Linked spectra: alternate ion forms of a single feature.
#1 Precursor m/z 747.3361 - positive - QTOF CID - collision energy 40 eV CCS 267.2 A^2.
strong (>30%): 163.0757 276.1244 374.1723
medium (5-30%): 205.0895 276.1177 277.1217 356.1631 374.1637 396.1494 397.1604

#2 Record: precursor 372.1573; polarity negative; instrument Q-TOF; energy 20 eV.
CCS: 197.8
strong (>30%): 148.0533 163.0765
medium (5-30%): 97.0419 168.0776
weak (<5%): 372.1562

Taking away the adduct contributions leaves 373.1644 from 747.3361 as [2M+H]+, 373.1646 from 372.1573 as [M-H]-.
formula: C19H23N3O5
fragments: from the [2M+H]+ precursor, 374.1723 C19H24N3O5+; 163.0757 C10H11O2+
smiles: CC=Cc1ccc(OCC(=O)N(C)CC(=O)Nc2cc(C)on2)c(OC)c1
